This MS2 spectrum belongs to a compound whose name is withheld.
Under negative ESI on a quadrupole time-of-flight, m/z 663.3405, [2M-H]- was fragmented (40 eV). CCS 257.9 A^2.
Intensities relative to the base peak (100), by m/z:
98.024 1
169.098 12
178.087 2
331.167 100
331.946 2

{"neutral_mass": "332.1736", "precursor_ion": "C36H47N4O8-", "fragments": "331.167 C18H23N2O4-; 169.098 C8H13N2O2-", "formula": "C18H24N2O4", "rdbe": "8", "smiles": "C1(=O)CC(C(=O)NCC(Cc2ccccc2)C(=O)O)CN1C(C)C"}
